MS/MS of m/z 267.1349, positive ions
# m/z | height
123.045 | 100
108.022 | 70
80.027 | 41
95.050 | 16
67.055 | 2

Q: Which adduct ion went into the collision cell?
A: [M+H]+
Q: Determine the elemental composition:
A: C13H18N2O4
Q: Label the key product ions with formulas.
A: 123.045 C7H7O2+; 108.022 C6H4O2+; 95.050 C6H7O+; 80.027 C5H4O+
Q: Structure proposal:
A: CCc1occc1C(=O)N1CCC(O)(C(N)=O)CC1
Q: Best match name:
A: 1-(2-ethylfuran-3-carbonyl)-4-hydroxypiperidine-4-carboxamide
Q: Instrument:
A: Bruker timsTOF Pro 2
Q: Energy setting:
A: 60 eV
